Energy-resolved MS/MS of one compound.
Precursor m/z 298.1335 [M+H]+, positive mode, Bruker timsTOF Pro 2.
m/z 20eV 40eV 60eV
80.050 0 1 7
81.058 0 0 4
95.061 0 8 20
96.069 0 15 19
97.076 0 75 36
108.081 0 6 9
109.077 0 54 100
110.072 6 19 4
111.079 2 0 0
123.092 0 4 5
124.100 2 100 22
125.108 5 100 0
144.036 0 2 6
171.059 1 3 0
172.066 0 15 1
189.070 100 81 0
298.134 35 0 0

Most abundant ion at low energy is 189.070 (C7H13N2O2S+); at high energy it is 109.077 (C6H9N2+).
FRAGMENTS: 189.070 C7H13N2O2S+, 125.108 C7H13N2+, 124.100 C7H12N2+, 110.072 C5H8N3+, 109.077 C6H9N2+, 97.076 C5H9N2+, 96.069 C5H8N2+, 95.061 C5H7N2+
FORMULA: C12H19N5O2S
NAME: 1-ethyl-N,3,5-trimethyl-N-(1-methyl-1H-pyrazol-4-yl)-1H-pyrazole-4-sulfonamide
SMILES: C(C)n1nc(C)c(S(=O)(=O)N(C)c2cnn(C)c2)c1C
